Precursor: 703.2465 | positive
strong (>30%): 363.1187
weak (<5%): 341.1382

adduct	[2M+Na]+
neutral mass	340.1284
formula	C16H16N6O3
instrument	Bruker timsTOF Pro 2
collision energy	40 eV
ccs	243.6
